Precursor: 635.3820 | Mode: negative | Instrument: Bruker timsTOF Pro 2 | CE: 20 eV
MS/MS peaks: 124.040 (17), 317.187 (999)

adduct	[2M-H]-
formula	C18H26N2O3
groups	amide; pyridine; pyrrolidine
smiles	Cc1cc(O)cc(=O)n1CCC(=O)N1CC(C)(C)C2CCCC21
